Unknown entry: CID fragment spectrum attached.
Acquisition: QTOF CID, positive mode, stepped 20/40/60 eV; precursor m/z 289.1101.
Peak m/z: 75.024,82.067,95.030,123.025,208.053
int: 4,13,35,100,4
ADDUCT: [M+H]+
FORMULA: C14H13FN4O2
SMILES: CCC(CC#N)NC(=O)c1noc(-c2ccc(F)cc2)n1
